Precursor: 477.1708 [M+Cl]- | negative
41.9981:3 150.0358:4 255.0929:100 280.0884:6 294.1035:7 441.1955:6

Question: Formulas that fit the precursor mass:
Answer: C23H27FN4O4 (-0.5 ppm), C14H29F2N8O4P (-0.8 ppm), C16H24F6N8 (-3.2 ppm), C13H28ClF5N8O (+4.3 ppm); 77 CHNOPSFCl formulas within 5 ppm
Question: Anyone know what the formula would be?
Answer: C23H27FN4O4
Question: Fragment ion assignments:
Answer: 441.1955 C23H26FN4O4-, 41.9981 CNO-
Question: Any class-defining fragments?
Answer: 41.9981 = cyanate
Question: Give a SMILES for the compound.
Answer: Cc1[nH]c(C=C2C(=O)Nc3ccc(F)cc32)c(C)c1C(=O)NCC(O)CN1CCOCC1
Question: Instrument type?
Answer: Orbitrap ID-X
Question: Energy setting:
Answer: 60% (normalized)
